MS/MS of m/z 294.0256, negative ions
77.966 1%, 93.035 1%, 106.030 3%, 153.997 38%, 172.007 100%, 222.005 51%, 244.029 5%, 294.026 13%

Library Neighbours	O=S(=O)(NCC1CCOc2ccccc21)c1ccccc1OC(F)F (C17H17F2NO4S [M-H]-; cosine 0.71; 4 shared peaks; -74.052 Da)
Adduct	[M-H]-
Candidate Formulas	C8H5F4N5O3 (+0.1 ppm), C7H14N5O2PS2 (+0.8 ppm), C10H11F2NO5S (+0.9 ppm), C7H16Cl2FN3O2S (+1.5 ppm), C13H5N5O4 (-4.3 ppm); 55 CHNOPSFCl formulas within 10 ppm
Formula	C10H11F2NO5S
Fragments	244.029 C9H10NO5S-, 222.005 C7H6F2NO3S-, 172.007 C6H6NO3S-, 153.997 C6H4NO2S-
Rdbe	5
Smiles	O=C(O)CCNS(=O)(=O)c1ccccc1OC(F)F
Name	3-[2-(difluoromethoxy)benzenesulfonamido]propanoic acid
Instrument	Bruker timsTOF Pro 2
Collision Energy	20/40/60 eV combined
Ccs	153.8
